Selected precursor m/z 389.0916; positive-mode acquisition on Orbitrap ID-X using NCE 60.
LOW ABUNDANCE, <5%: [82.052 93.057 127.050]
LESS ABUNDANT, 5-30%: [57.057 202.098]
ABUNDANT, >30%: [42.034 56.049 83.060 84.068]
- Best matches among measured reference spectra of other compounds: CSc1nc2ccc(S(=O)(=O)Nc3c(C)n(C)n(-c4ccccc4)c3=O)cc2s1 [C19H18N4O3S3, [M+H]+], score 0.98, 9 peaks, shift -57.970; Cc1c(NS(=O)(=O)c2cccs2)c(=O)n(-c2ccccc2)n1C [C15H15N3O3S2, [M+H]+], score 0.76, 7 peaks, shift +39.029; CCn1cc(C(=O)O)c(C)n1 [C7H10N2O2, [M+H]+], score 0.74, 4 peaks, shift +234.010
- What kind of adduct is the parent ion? [M+H]+
- Formulas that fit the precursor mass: C17H16N4O5S (+0.5 ppm), C10H19ClF2N8S2 (+3.2 ppm), C25H15ClF2 (+3.3 ppm); 96 CHNOPSFCl formulas within 5 ppm
- What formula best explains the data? C17H16N4O5S
- What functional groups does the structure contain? nitro; sulfonamide; benzene ring; pyrazole
- Write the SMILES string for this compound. Cc1c(NS(=O)(=O)c2ccccc2[N+](=O)[O-])c(=O)n(-c2ccccc2)n1C
